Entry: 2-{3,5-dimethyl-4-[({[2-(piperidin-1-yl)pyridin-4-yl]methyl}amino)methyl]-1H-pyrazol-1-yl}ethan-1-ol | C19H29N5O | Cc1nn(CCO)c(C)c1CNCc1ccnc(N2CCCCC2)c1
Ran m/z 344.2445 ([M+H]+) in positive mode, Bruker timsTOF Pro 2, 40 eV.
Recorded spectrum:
strong (>30%): 153.1027 [C8H13N2O+]
medium (5-30%): 109.0763 [C6H9N2+] 163.1235 [C10H15N2+] 204.1499 [C12H18N3+] 344.2450 [C19H30N5O+]
weak (<5%): 175.1227 [C11H15N2+] 177.1388 [C11H17N2+]
CCS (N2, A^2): 176.3
